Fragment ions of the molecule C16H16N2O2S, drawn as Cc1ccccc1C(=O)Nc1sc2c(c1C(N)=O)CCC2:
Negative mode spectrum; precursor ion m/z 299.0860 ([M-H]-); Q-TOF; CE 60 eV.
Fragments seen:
Peak: 109.0104 / 48, Peak: 111.0267 / 55, Peak: 136.0233 / 999, Peak: 137.0298 / 500, Peak: 137.0337 / 80, Peak: 164.0164 / 29
